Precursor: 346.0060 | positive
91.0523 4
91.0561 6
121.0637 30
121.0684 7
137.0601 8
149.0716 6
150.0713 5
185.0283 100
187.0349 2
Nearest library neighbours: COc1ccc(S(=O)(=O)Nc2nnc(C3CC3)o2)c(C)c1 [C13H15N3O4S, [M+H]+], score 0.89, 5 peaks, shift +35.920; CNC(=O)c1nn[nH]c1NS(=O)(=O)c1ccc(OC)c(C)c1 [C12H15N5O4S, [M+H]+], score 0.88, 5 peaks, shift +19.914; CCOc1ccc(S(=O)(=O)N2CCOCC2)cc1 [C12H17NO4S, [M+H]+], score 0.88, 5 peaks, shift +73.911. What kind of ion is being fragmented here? [M+H]+. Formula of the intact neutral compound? C14H13Cl2NO3S. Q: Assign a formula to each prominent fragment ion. 185.0283 C8H9O3S+, 121.0637 C8H9O+. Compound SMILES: COc1ccc(S(=O)(=O)Nc2cccc(Cl)c2Cl)cc1C. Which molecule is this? N-(2,3-dichlorophenyl)-4-methoxy-3-methylbenzene-1-sulfonamide. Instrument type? Bruker timsTOF Pro 2. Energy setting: 20 eV. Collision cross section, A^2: 165.3.
